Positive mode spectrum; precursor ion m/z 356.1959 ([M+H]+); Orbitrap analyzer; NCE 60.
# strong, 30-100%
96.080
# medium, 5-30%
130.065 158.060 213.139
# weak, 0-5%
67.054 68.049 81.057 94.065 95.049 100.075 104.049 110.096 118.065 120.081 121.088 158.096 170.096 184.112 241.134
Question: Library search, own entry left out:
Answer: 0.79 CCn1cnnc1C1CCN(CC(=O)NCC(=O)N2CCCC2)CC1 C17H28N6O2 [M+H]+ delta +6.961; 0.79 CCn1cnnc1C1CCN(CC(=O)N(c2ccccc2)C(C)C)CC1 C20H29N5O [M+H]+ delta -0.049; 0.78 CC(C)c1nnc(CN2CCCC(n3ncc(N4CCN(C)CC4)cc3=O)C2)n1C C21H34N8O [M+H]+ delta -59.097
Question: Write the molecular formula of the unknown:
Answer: C20H25N3O3
Question: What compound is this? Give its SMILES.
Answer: O=C(C1CCCCN1Cc1cc(-c2ccccc2)no1)N1CCOCC1
